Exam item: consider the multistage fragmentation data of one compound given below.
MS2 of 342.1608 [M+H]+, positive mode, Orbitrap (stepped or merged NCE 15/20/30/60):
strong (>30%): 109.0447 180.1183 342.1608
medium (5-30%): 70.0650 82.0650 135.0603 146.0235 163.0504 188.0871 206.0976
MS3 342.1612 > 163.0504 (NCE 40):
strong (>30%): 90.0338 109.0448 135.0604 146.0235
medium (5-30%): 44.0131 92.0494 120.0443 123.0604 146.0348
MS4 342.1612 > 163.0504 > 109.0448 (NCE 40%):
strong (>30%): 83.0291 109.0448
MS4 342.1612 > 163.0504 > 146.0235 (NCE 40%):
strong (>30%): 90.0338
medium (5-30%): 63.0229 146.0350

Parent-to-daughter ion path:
C19H21FN3O2+ -(C11H14FN)-> C8H7N2O2+ -(H3N)-> C8H4NO2+
Formula: C19H20FN3O2
Smiles: NC(=O)c1ccc(NC(=O)N2CCCC2Cc2ccc(F)cc2)cc1
